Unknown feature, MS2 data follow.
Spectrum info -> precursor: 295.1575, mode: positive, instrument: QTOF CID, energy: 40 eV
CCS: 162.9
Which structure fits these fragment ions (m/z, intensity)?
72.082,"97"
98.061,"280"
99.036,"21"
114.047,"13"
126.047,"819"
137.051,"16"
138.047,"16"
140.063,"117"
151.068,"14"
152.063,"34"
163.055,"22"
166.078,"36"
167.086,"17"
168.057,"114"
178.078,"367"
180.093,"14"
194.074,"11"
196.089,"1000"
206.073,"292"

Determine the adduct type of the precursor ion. [M+H]+. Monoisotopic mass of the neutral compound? 294.1492. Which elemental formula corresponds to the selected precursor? C14H20FN4O2+. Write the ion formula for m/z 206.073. C10H9FN3O+. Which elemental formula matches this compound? C14H19FN4O2. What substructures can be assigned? amide; alcohol; aniline nitrogen; piperidine; pyrrolidine; pyrimidine; aryl fluoride. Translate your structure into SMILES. O=C(N1CCCC1)C1(O)CCCN(c2ncc(F)cn2)C1.
